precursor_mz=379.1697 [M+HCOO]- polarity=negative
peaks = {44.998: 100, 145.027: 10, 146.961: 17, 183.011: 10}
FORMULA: C18H26N2O2S
INSTRUMENT: Orbitrap ID-X
COLLISION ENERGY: 60% (normalized)
